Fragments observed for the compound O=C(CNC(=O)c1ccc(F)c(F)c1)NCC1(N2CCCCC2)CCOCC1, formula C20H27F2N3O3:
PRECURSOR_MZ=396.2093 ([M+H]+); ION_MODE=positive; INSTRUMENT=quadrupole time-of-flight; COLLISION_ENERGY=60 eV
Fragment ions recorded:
- s above 30% of base peak: 141.0154 [C7H3F2O+]
- m 5-30%: 113.0205 [C6H3F2+] 97.0655 [C6H9O+] 86.0971 [C5H12N+]
